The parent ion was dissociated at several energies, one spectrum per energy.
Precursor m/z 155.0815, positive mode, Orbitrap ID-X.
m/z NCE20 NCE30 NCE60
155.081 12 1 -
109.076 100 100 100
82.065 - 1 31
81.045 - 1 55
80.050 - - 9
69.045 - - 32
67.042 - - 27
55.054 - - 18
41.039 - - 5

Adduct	[M+H]+
Formula	C7H10N2O2
Smiles	O=C(O)C(C)(C)c1cnc[nH]1
